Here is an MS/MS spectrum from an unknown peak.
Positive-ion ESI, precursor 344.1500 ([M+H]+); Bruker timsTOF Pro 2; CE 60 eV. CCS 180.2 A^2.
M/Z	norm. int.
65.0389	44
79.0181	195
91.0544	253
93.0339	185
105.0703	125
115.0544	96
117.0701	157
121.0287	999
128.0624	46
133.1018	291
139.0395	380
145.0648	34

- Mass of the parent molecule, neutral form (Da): 343.1420
- Calculated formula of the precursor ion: C19H22NO5+
- Which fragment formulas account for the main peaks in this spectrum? 139.0395 C7H7O3+, 133.1018 C10H13+, 121.0287 C7H5O2+
- Label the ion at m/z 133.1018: C10H13+
- If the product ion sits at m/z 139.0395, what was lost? C12H15NO2
- Identify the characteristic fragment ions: 91.0544 = benzyl/tropylium
- Elemental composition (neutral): C19H21NO5
- Number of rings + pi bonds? 10
- What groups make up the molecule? carboxylic acid, amide, benzene ring, furan
- Candidate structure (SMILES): Cc1oc(CNC(=O)C2CCCOC2c2ccccc2)cc1C(=O)O
